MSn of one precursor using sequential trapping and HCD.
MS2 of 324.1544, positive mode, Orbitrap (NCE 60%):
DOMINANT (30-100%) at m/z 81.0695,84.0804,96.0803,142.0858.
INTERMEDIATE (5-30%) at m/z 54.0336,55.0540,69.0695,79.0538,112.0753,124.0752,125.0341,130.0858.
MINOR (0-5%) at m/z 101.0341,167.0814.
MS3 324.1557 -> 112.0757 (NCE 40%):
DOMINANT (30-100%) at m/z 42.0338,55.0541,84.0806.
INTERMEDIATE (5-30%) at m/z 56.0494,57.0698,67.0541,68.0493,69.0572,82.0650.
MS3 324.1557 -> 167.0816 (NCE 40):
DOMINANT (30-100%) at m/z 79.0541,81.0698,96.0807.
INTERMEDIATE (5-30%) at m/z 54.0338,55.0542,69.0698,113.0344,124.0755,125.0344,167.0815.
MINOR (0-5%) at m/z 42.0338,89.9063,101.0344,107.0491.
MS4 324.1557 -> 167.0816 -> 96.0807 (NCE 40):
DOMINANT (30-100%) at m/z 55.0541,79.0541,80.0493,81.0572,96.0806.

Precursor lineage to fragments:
C15H22N3O5+ -(C9H12N2O4)-> C6H10NO+
C15H22N3O5+ -(C7H11NO3)-> C8H11N2O2+ -(C2HNO2)-> C6H10N+
What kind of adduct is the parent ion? [M+H]+
What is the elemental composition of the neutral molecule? C15H21N3O5
Which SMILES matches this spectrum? CC1(C(=O)O)CCN(C(=O)C2CCC3(CC2)NC(=O)NC3=O)C1
